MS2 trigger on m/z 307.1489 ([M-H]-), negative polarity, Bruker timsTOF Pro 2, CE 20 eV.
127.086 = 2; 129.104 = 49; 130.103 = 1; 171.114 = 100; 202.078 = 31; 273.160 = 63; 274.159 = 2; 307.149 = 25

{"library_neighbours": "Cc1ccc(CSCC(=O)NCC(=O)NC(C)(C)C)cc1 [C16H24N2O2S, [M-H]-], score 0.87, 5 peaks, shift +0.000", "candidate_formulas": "C16H24N2O2S (+1.1 ppm), C11H25ClN6S (+3.8 ppm), C15H29ClO2S (-4.9 ppm), C8H21ClN10O (-8.6 ppm); 28 CHNOPSFCl formulas within 10 ppm", "formula": "C16H24N2O2S", "fragments": "202.078 C8H14N2O2S-; 171.114 C8H15N2O2-; 129.104 C6H13N2O-", "groups": "amide, thioether, benzene ring", "smiles": "Cc1cccc(CSCC(=O)NCC(=O)NC(C)(C)C)c1"}
